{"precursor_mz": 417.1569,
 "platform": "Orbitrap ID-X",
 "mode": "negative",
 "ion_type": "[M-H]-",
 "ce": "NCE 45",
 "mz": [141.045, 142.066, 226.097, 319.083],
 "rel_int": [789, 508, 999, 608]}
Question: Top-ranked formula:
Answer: C23H22N4O4
Question: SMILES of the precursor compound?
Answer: CCCc1nnc(-c2cc3ccccc3n2CC(=O)Nc2ccc3c(c2)OCCO3)o1
